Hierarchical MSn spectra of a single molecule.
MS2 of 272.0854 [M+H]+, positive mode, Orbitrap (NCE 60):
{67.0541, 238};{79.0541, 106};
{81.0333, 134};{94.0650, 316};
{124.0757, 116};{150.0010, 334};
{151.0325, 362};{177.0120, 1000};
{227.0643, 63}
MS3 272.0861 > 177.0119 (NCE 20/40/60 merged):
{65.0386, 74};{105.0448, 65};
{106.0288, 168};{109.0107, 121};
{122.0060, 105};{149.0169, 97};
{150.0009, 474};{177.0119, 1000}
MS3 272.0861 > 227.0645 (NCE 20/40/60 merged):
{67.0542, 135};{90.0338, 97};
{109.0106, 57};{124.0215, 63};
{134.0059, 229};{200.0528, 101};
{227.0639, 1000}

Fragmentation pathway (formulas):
C14H14N3OS+ -(CH3NO)-> C13H11N2S+
What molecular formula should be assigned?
C14H13N3OS
Structural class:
Benzothiazoles
Proposed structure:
O=c1c2c([nH]n1-c1nc3ccccc3s1)CCCC2
